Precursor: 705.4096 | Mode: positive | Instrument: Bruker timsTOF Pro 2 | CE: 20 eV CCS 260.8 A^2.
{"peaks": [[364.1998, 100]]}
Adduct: [2M+Na]+
Formula: C20H27N3O2
